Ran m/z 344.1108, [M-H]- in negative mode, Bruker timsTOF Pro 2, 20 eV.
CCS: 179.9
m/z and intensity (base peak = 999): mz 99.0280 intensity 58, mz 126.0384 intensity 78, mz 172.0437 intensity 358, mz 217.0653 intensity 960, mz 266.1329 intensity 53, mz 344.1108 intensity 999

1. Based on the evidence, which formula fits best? C14H23N3O3S2
2. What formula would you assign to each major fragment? 217.0653 C8H13N2O3S-; 172.0437 C7H10NO2S-; 126.0384 C6H8NS-
3. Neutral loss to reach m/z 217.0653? C6H9NS
4. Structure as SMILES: CC(C)c1ncsc1C(=O)NC1CCCC1CNS(C)(=O)=O
